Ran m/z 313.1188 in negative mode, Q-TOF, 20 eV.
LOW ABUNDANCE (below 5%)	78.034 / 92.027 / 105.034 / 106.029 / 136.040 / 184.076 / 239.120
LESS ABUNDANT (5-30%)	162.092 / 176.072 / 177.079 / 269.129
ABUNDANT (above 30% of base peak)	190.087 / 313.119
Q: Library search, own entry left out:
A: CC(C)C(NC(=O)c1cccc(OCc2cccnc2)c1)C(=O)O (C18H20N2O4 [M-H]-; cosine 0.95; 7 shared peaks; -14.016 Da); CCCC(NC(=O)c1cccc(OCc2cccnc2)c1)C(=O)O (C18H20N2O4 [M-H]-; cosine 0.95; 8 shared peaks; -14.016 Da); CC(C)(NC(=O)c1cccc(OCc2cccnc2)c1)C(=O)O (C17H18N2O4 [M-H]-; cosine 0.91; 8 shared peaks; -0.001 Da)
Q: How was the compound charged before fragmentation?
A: [M-H]-
Q: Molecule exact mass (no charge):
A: 314.1267
Q: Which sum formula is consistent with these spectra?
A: C17H18N2O4
Q: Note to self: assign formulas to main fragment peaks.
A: 269.129 C16H17N2O2-; 190.087 C11H12NO2-; 177.079 C10H11NO2-; 176.072 C10H10NO2-; 162.092 C10H12NO-; 105.034 C7H5O-
Q: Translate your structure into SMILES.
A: CCC(NC(=O)c1cccc(OCc2cccnc2)c1)C(=O)O
